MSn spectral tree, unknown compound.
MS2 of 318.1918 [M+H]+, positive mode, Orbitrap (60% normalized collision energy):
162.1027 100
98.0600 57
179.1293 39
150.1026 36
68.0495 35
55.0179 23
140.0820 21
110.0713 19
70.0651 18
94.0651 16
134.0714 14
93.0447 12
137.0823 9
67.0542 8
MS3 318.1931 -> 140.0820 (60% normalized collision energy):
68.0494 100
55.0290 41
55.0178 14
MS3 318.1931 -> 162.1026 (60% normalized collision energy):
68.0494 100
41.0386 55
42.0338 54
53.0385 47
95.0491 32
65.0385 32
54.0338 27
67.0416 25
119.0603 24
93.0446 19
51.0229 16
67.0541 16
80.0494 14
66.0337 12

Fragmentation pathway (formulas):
C16H24N5O2+ -(C7H12N2O2)-> C9H12N3+
Empirical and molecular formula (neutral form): C16H23N5O2. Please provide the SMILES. O=C(CC1CCCC(=O)N1)NCc1nnc(C2CC2)n1C1CC1.
